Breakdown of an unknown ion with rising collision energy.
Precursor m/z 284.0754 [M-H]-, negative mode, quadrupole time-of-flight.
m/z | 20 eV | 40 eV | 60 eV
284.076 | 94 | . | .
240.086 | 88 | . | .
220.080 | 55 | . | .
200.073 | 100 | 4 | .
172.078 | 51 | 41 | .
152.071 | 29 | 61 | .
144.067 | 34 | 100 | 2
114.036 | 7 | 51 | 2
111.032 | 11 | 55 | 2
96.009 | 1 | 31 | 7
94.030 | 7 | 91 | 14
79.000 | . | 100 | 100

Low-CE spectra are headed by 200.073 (C9H11FNO3-); high-CE spectra are headed by 79.000 (C2HF2O-).
FORMULA	C10H14F3NO5
SMILES	O=C(O)CC1COCCN1C(=O)COCC(F)(F)F
